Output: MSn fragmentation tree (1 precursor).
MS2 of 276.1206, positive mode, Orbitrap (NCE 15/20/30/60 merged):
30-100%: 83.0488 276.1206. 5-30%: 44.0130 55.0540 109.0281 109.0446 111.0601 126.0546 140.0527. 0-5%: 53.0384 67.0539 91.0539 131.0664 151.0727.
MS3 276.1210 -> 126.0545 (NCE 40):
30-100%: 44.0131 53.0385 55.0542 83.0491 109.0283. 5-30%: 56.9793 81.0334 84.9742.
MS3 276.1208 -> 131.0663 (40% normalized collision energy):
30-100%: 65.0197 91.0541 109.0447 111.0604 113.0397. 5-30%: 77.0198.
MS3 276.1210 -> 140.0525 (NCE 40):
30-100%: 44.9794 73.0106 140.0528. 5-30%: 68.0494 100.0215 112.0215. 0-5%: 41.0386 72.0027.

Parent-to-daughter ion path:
C13H17F3NO2+ -(C7H9F3)-> C6H8NO2+
C13H17F3NO2+ -(C6H8FNO2)-> C7H9F2+
Which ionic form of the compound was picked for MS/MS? [M+H]+
State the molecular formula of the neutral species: C13H16F3NO2
Record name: 5-methyl-N-[4-(trifluoromethyl)cyclohexyl]furan-3-carboxamide
Connectivity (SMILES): Cc1cc(C(=O)NC2CCC(C(F)(F)F)CC2)co1
